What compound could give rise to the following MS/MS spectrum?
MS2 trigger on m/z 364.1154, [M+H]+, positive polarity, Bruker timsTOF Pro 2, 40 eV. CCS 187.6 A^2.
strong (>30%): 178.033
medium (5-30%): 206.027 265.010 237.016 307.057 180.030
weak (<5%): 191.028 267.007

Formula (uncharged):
C17H21N3O2S2
SMILES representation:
C=CCNC(=O)CSc1nc2sc3c(c2c(=O)n1CCC)CCC3
